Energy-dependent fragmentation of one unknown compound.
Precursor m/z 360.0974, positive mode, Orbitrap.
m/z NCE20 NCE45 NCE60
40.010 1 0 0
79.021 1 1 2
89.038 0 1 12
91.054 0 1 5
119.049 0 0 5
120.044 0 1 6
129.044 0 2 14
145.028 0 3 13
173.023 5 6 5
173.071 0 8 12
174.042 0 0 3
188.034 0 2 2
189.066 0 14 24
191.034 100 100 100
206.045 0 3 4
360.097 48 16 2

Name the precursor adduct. [M+H]+
So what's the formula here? C20H13N3O4
In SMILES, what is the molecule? CCc1nc2cc(-c3noc(-c4cc5ccccc5oc4=O)n3)ccc2o1
